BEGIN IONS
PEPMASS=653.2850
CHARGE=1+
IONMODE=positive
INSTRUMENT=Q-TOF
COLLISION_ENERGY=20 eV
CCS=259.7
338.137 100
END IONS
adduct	[2M+Na]+
neutral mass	315.1471
formula	C18H21NO4
